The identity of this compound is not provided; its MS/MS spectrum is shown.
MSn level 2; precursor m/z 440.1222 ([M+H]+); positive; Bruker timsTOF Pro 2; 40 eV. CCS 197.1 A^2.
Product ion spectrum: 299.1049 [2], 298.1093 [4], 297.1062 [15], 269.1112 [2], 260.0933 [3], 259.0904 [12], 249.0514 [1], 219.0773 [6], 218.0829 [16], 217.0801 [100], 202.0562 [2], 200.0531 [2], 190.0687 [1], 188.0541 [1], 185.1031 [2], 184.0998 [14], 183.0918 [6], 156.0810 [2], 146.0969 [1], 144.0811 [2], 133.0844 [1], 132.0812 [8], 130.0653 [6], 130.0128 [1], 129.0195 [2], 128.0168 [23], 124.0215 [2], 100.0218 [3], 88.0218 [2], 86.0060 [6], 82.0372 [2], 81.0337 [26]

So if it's [M+H]+, the molecule itself is 440.1222 - 1.0073 = 439.1149 Da.
Of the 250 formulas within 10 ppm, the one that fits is C21H21N5O2S2 (+2.9 ppm, RDBE 14).
Explained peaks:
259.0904 C14H15N2OS+, loss of C7H7N3OS
217.0801 C12H13N2S+, loss of C9H9N3O2S
132.0812 C9H10N+, loss of C12H12N4O2S2
130.0653 C9H8N+, loss of C12H14N4O2S2
86.0060 C3H4NS+, loss of C18H18N4O2S
81.0337 C5H5O+, loss of C16H17N5OS2
The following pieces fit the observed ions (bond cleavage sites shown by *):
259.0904 *Cc1csc(N(C(C)=O)c2ccccc2CC)n1
217.0801 *Cc1csc(N(*)c2ccccc2CC)n1
86.0060 *c1csc(*)n1
81.0337 *Cc1ccco1
Annotation: CCc1ccccc1N(C(C)=O)c1nc(CSc2nncn2Cc2ccco2)cs1, C21H21N5O2S2
